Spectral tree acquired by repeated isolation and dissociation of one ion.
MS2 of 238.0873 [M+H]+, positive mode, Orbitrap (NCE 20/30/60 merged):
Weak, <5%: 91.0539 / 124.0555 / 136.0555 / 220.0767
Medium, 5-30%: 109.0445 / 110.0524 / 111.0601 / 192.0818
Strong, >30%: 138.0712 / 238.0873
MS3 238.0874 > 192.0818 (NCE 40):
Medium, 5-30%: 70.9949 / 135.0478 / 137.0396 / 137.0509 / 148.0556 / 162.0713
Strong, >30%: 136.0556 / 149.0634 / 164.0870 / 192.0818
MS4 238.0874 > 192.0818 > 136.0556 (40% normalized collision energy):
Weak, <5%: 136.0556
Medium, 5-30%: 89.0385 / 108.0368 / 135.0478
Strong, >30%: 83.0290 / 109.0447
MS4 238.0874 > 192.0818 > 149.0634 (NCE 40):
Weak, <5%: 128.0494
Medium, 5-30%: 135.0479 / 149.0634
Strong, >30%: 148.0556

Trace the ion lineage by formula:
C12H13FNO3+ -(CH2O2)-> C11H11FNO+ -(C3H4O)-> C8H7FN+
C12H13FNO3+ -(CH2O2)-> C11H11FNO+ -(C2H3O)-> C9H8FN+
- Which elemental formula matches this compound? C12H12FNO3
- Top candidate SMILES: Cc1ccc(N2CC(C(=O)O)CC2=O)cc1F
